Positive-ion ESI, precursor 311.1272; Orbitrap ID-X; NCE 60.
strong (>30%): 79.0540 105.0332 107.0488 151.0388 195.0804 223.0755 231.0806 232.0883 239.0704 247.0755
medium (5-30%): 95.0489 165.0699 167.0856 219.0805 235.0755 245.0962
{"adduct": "[M+H]+", "candidate_formulas": "C9H16F2N6O4 (-0.6 ppm), C19H18O4 (-1.9 ppm), C10H20FN4O4P (-2.2 ppm), C14H27ClOS2 (+2.4 ppm), C11H20ClFN4O3 (-2.8 ppm); 23 CHNOPSFCl formulas within 5 ppm", "formula": "C19H18O4", "fragments": "247.0755 C17H11O2+, 239.0704 C15H11O3+, 232.0883 C17H12O+, 231.0806 C17H11O+, 223.0755 C15H11O2+, 195.0804 C14H11O+, 151.0388 C8H7O3+, 105.0332 C7H5O+", "diagnostic_ions": "105.0332 = benzoyl", "class": "Phenanthrenes and derivatives / Phenanthrols", "groups": "ketone; phenol; alcohol; benzene ring", "smiles": "CC1Cc2ccc3c(c2C(O)C1)C(=O)c1cccc(O)c1C3O"}
